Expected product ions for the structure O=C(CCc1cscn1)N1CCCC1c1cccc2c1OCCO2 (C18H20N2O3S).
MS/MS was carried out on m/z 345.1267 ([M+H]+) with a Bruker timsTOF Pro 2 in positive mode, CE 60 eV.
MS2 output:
112.022 999
140.017 215
85.011 210
98.006 208
174.068 39
117.070 30
115.055 28
189.091 28
70.996 24
118.042 24
CCS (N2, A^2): 180.1
